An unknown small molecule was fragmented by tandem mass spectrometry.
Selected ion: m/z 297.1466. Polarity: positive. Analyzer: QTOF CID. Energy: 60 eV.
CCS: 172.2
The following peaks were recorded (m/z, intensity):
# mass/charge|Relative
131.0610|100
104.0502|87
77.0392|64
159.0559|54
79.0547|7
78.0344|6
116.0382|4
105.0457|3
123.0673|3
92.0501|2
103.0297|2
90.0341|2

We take [M+H]+, so the intact neutral weighs 297.1466 - 1.0073 = 296.1393 Da.
Tolerance 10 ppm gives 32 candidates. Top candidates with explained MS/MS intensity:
C12H17FN6O2 -1.3 ppm, 100%
C15H16N6O +2.6 ppm, 100%
C13H21N4O2P -3.0 ppm, 100%
Coverage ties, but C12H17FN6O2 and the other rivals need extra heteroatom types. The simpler C15H16N6O is right (+2.6 ppm; RDBE 11).
Top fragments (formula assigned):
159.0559 C9H7N2O+, loss of C6H10N4
131.0610 C8H7N2+, loss of C7H10N4O
116.0382 C7H4N2+, loss of C8H13N4O
Explained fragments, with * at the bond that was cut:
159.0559 *C(=O)c1cn2ccc(C)cc2n1
131.0610 *c1cn2ccc(C)cc2n1
116.0382 *c1ccn2cc(*)nc2c1
Best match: Cc1ccn2cc(C(=O)N3CCn4c(C)nnc4C3)nc2c1 [C15H16N6O]
